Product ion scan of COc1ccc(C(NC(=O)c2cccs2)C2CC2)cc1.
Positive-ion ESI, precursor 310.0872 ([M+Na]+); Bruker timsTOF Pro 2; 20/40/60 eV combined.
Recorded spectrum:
91.0535: 8 | 91.0564: 2 | 103.0544: 3
107.0502: 3 | 117.0707: 5 | 121.0640: 5
129.0714: 4 | 130.0765: 3 | 131.0503: 3
131.0878: 4 | 146.0737: 10 | 161.0963: 61
310.0875: 100
Collision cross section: 175.2
